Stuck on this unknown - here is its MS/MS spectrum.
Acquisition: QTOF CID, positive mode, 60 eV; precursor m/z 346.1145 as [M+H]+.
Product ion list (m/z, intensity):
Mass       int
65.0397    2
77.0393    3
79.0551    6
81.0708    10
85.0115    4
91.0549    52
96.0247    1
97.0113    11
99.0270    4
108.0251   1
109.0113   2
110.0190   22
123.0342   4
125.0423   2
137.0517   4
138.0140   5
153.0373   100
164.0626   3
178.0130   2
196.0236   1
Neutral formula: C16H16FN5OS. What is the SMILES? CCc1cc(C(=O)Nc2cc(-n3nnnc3C)ccc2F)sc1C.
